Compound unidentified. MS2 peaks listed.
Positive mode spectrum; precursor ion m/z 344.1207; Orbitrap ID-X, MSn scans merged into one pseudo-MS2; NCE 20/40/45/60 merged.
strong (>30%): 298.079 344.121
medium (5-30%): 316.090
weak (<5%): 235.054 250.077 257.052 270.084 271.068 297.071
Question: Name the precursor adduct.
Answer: [M+H]+
Question: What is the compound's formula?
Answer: C18H15F2N3O2
Question: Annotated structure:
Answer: CCOC(=O)c1cnc2nc(C)ccc2c1Nc1ccc(F)c(F)c1
